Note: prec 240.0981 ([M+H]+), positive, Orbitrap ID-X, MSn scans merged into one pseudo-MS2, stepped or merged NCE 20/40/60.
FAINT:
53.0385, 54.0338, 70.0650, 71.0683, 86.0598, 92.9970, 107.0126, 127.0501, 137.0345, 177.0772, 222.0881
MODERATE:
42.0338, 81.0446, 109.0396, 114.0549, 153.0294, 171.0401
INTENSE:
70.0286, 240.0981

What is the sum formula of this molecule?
C10H13N3O4
Suggested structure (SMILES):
Cn1nc(C(=O)N2CCOCC2)cc1C(=O)O
